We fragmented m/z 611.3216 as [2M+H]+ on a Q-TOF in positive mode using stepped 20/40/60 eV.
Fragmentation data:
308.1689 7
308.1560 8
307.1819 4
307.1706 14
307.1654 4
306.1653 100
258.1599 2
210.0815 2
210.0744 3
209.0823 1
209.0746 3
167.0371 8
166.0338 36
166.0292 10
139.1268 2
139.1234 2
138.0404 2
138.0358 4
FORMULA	C16H23N3OS
GROUPS	amide, tertiary amine, thioether, pyridine, piperidine, piperazine
SMILES	CSCc1cccnc1C(=O)N1CCN2CCCCC2C1
